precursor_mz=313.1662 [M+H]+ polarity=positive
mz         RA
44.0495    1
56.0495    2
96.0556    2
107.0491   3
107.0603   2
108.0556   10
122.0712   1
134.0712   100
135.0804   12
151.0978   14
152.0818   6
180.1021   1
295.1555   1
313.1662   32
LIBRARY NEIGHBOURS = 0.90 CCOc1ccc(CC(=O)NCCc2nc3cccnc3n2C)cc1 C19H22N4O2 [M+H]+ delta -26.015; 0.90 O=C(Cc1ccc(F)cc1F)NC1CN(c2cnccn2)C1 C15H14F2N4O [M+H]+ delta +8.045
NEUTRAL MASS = 312.1586
CANDIDATE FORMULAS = C9H22ClFN8O (0.0 ppm), C17H20N4O2 (+1.0 ppm), C15H25N2O3P (-4.3 ppm); 15 CHNOPSFCl formulas within 5 ppm
FORMULA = C17H20N4O2
FRAGMENTS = 151.0978 C7H11N4+, 135.0804 C9H11O+, 134.0712 C7H8N3+
DIAGNOSTIC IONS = 107.0491 = hydroxybenzyl
SMILES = CCOc1ccc(CC(=O)NC2CN(c3cnccn3)C2)cc1
INSTRUMENT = Orbitrap ID-X
COLLISION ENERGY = NCE 30
